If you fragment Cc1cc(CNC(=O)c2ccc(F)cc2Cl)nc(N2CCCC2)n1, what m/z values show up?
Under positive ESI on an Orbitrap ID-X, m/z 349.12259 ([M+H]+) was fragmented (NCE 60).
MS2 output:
70.06481 69
156.98476 999
176.11816 105
192.13682 119
